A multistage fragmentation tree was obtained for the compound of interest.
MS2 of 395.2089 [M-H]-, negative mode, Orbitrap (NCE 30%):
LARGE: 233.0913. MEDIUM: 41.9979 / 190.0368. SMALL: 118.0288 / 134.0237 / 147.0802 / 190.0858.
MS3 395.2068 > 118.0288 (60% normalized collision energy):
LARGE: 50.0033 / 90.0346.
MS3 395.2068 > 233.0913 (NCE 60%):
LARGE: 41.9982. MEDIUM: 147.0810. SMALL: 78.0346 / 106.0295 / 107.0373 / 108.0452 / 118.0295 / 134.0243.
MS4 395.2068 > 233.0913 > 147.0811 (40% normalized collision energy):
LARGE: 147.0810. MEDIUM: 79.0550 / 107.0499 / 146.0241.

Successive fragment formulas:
C22H27N4O3- -(C10H14N2)-> C12H13N2O3-
Which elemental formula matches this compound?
C22H28N4O3
Structure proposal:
CC(C)C(NC(=O)N1CCN(c2ccccc2)CC1)C(=O)Nc1ccc(O)cc1
